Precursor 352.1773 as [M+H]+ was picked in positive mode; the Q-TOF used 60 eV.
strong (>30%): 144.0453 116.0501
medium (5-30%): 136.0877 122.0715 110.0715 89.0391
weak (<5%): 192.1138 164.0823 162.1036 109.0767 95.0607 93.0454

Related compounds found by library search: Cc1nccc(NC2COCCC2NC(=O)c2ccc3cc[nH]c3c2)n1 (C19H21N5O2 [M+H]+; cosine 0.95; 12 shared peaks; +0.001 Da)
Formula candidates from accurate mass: C16H30FNO2S2 (-0.5 ppm), C19H21N5O2 (+1.4 ppm), C8H24ClF2N9O2 (-2.7 ppm), C17H20F3N5 (+8.4 ppm), C14H19F2N9 (-8.9 ppm); 40 CHNOPSFCl formulas within 10 ppm
Which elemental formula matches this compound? C19H21N5O2
Give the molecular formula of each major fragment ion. 164.0823 C8H10N3O+, 144.0453 C9H6NO+, 136.0877 C7H10N3+, 122.0715 C6H8N3+, 116.0501 C8H6N+, 110.0715 C5H8N3+, 95.0607 C5H7N2+
Anyone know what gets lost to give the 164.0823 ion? C11H12N2O
Candidate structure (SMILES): Cc1nccc(NC2COCCC2NC(=O)c2cc3ccccn3c2)n1
